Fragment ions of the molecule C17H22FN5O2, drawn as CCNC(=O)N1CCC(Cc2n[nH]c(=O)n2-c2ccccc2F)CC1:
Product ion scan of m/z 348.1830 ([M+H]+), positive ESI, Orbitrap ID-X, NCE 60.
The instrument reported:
# large (30-100%)
192.0569 [C9H7FN3O+], 260.1193 [C14H15FN3O+], 206.0726 [C10H9FN3O+]
# medium (5-30%)
82.0651 [C5H8N+], 150.0588, 149.0511, 218.0726 [C11H9FN3O+], 79.0542 [C6H7+], 136.0558, 55.0542 [C4H7+], 109.0449 [C7H6F+], 81.0699 [C6H9+], 232.0883 [C12H11FN3O+], 67.0542 [C5H7+], 180.0569 [C8H7FN3O+], 258.1038 [C14H13FN3O+]
